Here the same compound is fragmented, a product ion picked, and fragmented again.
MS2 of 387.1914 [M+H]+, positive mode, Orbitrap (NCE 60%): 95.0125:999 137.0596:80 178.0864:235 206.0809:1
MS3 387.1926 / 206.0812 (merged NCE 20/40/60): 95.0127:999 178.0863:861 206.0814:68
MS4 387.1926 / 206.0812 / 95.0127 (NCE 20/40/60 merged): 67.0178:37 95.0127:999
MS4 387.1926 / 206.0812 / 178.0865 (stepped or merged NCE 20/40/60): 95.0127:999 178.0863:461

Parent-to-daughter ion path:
C21H27N2O5+, minus C10H15NO2 gives C11H12NO3+, minus C6H9NO gives C5H3O2+
C21H27N2O5+, minus C10H15NO2 gives C11H12NO3+, minus CO gives C10H12NO2+
State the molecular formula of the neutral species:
C21H26N2O5
Write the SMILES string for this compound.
CCOc1ccc(CNC(=O)C2CCCCN2C(=O)c2ccco2)cc1OC
Library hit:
N-[(4-ethoxy-3-methoxyphenyl)methyl]-1-(furan-2-carbonyl)piperidine-2-carboxamide
